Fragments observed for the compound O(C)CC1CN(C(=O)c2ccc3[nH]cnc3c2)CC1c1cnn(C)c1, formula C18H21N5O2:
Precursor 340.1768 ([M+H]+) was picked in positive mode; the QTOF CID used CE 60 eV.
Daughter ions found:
peaks:
  90.034: 220  # C6H4N+
  117.045: 999  # C7H5N2+
  135.056: 23  # C7H7N2O+
  145.042: 538
CCS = 187.0
